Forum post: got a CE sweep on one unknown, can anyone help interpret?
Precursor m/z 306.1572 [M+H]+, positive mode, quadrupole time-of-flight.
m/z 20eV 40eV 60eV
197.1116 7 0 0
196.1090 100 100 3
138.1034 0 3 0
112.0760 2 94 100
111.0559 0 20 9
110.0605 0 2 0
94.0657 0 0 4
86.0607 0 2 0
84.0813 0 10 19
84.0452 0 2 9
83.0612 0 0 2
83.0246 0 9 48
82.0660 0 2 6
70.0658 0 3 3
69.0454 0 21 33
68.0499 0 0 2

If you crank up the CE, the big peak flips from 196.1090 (C9H14N3O2+) to 112.0760 (C6H10NO+).
Major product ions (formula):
196.1090 C9H14N3O2+; 112.0760 C6H10NO+; 111.0559 C5H7N2O+; 84.0813 C5H10N+; 83.0246 C3H3N2O+; 69.0454 C3H5N2+
Anyone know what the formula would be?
C14H19N5O3
Any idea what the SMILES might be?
Cc1noc(C2CN(Cc3nc(C4CC4)no3)CC(C)O2)n1
